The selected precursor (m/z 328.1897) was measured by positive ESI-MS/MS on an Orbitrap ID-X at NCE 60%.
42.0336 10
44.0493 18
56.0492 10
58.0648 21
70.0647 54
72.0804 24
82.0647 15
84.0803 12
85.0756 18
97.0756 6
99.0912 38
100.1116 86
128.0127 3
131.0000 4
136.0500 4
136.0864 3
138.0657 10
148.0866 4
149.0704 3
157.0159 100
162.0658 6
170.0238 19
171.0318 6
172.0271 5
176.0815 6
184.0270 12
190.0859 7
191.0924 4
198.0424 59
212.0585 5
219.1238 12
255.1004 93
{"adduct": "[M+H]+", "formula": "C15H26ClN5O", "smiles": "CCN(CC)CCn1ncc(N2CCN(C)CC2)c(Cl)c1=O", "name": "4-chloro-2-[2-(diethylamino)ethyl]-5-(4-methyl-1-piperazinyl)-3(2H)-pyridazinone"}
